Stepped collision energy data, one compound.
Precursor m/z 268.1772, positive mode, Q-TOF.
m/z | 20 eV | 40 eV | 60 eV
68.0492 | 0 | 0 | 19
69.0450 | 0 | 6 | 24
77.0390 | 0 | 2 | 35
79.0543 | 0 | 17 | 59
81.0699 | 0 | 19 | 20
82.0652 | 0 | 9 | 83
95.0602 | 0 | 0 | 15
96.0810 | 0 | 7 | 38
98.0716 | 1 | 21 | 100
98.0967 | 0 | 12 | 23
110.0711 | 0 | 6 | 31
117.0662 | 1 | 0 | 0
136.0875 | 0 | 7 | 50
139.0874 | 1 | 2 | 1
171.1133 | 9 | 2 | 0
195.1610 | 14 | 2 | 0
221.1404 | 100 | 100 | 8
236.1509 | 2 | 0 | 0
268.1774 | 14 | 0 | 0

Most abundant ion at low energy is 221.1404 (C11H17N4O+); at high energy it is 98.0716 (C4H8N3+).
ADDUCT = [M+H]+
FRAGMENTS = 221.1404 C11H17N4O+, 195.1610 C10H19N4+, 136.0875 C7H10N3+, 110.0711 C5H8N3+, 98.0967 C6H12N+, 98.0716 C4H8N3+, 96.0810 C6H10N+, 95.0602 C5H7N2+
FORMULA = C12H21N5O2
SMILES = CONC(=O)N1CCCC(Cn2nc(C)nc2C)C1
